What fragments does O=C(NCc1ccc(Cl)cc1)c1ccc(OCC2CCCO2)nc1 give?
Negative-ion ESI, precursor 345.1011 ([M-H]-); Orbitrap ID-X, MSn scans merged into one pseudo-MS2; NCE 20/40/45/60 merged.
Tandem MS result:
# Product m/z	Abund %	annotation
345.1009	100	C18H18ClN2O3-
166.0061	6	C8H5ClNO-
135.9952	4
94.0296	64	C5H4NO-
76.0187	18	C5H2N-
50.0031	3
41.9984	4	CNO-
41.0031	3	C2HO-
